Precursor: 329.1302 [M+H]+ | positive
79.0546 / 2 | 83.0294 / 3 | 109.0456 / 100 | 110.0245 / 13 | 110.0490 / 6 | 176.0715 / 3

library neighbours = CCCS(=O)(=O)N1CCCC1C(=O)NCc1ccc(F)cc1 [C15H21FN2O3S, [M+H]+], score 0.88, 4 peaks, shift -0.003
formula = C18H17FN2O3
fragments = 109.0456 C7H6F+
groups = amide; imide; benzene ring; aryl fluoride
smiles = O=C(CN1C(=O)C2C3C=CC(C3)C2C1=O)NCc1cccc(F)c1
instrument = Bruker timsTOF Pro 2
collision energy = 40 eV
ccs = 176.7
